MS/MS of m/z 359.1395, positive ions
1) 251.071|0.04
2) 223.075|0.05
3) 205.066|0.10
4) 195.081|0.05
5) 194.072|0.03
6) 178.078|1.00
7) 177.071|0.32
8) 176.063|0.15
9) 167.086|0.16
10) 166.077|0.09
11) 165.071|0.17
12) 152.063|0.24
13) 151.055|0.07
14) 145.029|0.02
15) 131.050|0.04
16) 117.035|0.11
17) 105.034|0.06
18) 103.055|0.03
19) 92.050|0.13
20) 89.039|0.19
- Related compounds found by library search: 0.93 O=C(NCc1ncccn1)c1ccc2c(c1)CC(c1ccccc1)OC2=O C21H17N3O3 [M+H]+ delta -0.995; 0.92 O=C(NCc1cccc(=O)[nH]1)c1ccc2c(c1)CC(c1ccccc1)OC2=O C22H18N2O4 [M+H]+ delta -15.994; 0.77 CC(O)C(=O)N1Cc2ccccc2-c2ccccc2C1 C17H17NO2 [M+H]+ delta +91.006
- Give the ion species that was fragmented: [M+H]+
- Possible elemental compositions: C22H18N2O3 (+1.3 ppm), C17H27ClN2S2 (+5.0 ppm), C11H20F2N4O7 (+6.2 ppm), C18H14N8O (+8.8 ppm); 93 CHNOPSFCl formulas within 10 ppm
- What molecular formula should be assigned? C22H18N2O3
- Main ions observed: 178.078 C14H10+; 177.071 C14H9+; 167.086 C13H11+; 165.071 C13H9+; 89.039 C7H5+
- Structural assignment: O=C(NCc1ccccn1)c1ccc2c(c1)CC(c1ccccc1)OC2=O
- Library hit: 1-oxo-3-phenyl-N-[(pyridin-2-yl)methyl]-3,4-dihydro-1H-2-benzopyran-6-carboxamide
- MS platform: Bruker timsTOF Pro 2
- Energy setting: 60 eV
- Collision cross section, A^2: 196.5
